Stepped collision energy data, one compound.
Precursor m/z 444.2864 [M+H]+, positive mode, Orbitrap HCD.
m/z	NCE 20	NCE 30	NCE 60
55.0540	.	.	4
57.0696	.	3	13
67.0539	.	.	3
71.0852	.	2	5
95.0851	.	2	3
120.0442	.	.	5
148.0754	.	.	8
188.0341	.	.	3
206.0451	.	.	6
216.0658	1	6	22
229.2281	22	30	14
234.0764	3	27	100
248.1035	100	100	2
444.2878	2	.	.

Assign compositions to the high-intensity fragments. 248.1035 C12H14N3O3+; 229.2281 C13H29N2O+; 216.0658 C12H10NO3+; 57.0696 C4H9+. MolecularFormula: C25H37N3O4. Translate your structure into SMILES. CCCCCCCCCCCCC(=O)NNC(=O)c1c(O)c2ccccc2n(CC)c1=O.
